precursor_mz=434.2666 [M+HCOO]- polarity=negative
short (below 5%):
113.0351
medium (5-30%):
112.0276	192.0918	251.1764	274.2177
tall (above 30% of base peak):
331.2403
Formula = C22H35N3O3
Fragments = 331.2403 C20H31N2O2-; 251.1764 C14H23N2O2-; 192.0918 C10H12N2O2-; 113.0351 C4H5N2O2-; 112.0276 C4H4N2O2-
Smiles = C1CC(C(C)C)CCC1CN(CC(=O)NC)C(=O)c1cc(CC)c(=O)n(C)c1
Instrument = Bruker timsTOF Pro 2
Collision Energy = 40 eV
Ccs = 214.8
